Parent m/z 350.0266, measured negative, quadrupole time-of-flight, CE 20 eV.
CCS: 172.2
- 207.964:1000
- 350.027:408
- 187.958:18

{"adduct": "[M-H]-", "neutral_mass": "351.0343", "formula": "C13H15ClFNO5S", "fragments": "207.964 C6H4ClFNO2S-", "smiles": "O=C(O)C1(CNS(=O)(=O)c2cccc(Cl)c2F)CCOCC1"}
